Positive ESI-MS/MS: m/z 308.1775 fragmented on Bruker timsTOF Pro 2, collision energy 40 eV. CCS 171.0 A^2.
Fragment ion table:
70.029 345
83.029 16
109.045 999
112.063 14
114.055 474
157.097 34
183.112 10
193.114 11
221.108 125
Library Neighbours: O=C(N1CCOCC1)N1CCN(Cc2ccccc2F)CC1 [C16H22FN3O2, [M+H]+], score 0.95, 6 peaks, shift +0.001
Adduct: [M+H]+
Neutral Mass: 307.1696
Candidate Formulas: C18H26ClNO (-0.2 ppm), C16H22FN3O2 (+2.0 ppm), C14H21F4N3 (+10.0 ppm); 16 CHNOPSFCl formulas within 10 ppm
Formula: C16H22FN3O2
Fragments: 221.108 C12H14FN2O+, 157.097 C7H13N2O2+, 114.055 C5H8NO2+, 109.045 C7H6F+, 70.029 C3H4NO+
Groups: tertiary amine; urea; benzene ring; piperazine; morpholine; aryl fluoride
Smiles: C1CN(Cc2cccc(F)c2)CCN1C(=O)N1CCOCC1
Name: 4-{4-[(3-fluorophenyl)methyl]piperazine-1-carbonyl}morpholine
